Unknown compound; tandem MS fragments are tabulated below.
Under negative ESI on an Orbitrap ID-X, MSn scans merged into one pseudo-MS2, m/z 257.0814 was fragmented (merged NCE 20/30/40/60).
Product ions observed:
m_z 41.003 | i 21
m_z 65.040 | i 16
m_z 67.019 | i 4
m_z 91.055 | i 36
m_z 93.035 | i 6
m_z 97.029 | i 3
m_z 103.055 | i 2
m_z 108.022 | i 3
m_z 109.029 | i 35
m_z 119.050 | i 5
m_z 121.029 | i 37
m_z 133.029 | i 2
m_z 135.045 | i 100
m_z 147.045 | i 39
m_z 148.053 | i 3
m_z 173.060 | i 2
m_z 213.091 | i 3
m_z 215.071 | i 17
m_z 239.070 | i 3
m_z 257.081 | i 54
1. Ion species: [M-H]-
2. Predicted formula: C15H14O4
3. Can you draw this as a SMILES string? Oc1ccc(C2COc3cc(O)ccc3C2)c(O)c1
4. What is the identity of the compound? Demethylvestitol, (R)-
5. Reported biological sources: Vigna mungo, Vigna angularis, Phaseolus vulgaris and 1 more
